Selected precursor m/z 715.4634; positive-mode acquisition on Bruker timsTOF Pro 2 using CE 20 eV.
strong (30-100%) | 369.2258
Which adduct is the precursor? [2M+Na]+. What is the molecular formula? C19H30N4O2. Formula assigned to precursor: C38H60N8NaO4+. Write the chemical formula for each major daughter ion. 369.2258 C19H30N4NaO2+.
